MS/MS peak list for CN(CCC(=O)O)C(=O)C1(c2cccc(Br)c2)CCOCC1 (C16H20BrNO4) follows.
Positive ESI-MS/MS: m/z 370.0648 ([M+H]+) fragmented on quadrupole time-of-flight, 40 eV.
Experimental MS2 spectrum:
{104.0627, 15%}
{115.0556, 7%}
{116.0629, 30%}
{127.0547, 5%}
{129.0708, 16%} [C10H9+]
{130.0786, 100%} [C10H10+]
{132.0940, 11%} [C10H12+]
{141.0720, 6%} [C11H9+]
{142.0784, 42%} [C11H10+]
{145.0656, 5%}
{160.0887, 6%} [C11H12O+]
{168.9653, 73%} [C7H6Br+]
{180.9651, 15%} [C8H6Br+]
{182.9444, 7%}
{182.9812, 50%} [C8H8Br+]
{194.9804, 35%} [C9H8Br+]
{208.9972, 42%} [C10H10Br+]
{210.9768, 4%} [C9H8BrO+]
{220.9961, 19%} [C11H10Br+]
{239.0074, 60%} [C11H12BrO+]
Collision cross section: 172.3
